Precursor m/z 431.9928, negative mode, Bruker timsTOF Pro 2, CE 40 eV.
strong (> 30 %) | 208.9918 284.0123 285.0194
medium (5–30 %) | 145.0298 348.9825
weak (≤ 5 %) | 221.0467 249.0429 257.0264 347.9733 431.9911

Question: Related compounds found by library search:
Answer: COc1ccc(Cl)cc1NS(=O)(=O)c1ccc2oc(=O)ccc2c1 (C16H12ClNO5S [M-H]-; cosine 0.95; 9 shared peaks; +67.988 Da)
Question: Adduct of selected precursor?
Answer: [M-H]-
Question: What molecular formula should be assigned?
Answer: C17H11ClF3NO5S
Question: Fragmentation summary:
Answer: 208.9918 C9H5O4S-; 145.0298 C9H5O2-
Question: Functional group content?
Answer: aniline nitrogen, sulfonamide, benzene ring, trifluoromethyl, aryl chloride
Question: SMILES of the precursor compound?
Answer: O=c1ccc2cc(S(=O)(=O)Nc3cc(Cl)ccc3OCC(F)(F)F)ccc2o1
